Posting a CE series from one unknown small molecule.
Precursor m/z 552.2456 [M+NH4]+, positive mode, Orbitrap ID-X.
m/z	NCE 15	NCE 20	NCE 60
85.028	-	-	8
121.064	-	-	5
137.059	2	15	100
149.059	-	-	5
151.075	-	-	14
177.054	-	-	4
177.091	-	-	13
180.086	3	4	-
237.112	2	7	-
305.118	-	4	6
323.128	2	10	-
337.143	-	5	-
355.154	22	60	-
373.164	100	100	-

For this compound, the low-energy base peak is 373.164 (C21H25O6+) and the high-energy base peak is 137.059 (C8H9O2+).
Fragments: 373.164 C21H25O6+; 355.154 C21H23O5+; 177.091 C11H13O2+; 151.075 C9H11O2+; 137.059 C8H9O2+
Formula: C27H34O11
Class: Lignan glycosides
Name: Styraxlignolide f
Smiles: COc1ccc(CC2C(=O)OCC2Cc2ccc(OC3OC(CO)C(O)C(O)C3O)c(OC)c2)cc1OC
Reported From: Styrax japonicus
